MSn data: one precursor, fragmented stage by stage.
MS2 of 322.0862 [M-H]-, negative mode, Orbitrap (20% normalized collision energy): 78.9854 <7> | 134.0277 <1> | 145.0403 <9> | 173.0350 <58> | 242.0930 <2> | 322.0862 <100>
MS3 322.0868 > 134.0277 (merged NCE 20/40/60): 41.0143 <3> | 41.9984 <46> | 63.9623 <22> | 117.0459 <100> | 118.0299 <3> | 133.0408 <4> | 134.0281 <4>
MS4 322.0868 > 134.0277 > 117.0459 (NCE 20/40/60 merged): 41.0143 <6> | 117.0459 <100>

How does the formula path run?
C14H16N3O4S- -(C10H8N2O2)-> C4H8NO2S-
Q: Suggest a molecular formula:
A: C14H17N3O4S
Q: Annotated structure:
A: CS(=O)(=O)C1CCN(C(=O)Cn2c(=O)[nH]c3ccccc32)C1
